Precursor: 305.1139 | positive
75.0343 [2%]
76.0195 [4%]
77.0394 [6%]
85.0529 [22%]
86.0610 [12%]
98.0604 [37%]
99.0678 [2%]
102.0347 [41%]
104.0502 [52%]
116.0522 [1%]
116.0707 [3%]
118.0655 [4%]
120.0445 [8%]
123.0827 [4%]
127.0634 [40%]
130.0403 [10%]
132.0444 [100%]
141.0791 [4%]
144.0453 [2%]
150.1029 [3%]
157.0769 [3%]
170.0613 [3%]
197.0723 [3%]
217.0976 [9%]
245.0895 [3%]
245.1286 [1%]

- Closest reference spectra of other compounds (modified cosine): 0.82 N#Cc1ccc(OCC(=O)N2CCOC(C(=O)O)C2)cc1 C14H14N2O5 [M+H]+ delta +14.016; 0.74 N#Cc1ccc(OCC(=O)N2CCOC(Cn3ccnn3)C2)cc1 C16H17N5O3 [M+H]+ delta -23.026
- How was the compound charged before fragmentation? [M+H]+
- Write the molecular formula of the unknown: C15H16N2O5
- Major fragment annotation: 132.0444 C8H6NO+; 127.0634 C6H9NO2+; 104.0502 C7H6N+; 102.0347 C7H4N+; 98.0604 C5H8NO+
- Are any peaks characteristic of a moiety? 77.0394 = phenyl
- What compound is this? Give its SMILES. N#Cc1ccc(OCC(=O)N2CCOCC2CC(=O)O)cc1
- MS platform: Bruker timsTOF Pro 2
- Collision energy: 40 eV
